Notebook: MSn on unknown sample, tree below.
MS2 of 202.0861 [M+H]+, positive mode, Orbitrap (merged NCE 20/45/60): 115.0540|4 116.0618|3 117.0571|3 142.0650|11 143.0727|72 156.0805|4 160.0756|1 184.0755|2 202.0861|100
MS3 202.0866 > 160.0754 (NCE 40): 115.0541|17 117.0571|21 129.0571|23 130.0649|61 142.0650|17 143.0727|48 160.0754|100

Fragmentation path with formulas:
C12H12NO2+ -(C2H2O)-> C10H10NO+
Question: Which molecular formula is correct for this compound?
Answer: C12H11NO2
Question: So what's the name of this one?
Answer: 3-(QUINOLIN-3-YL)PROPANOIC ACID
Question: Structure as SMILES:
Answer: c1nc2ccccc2cc1CCC(=O)O
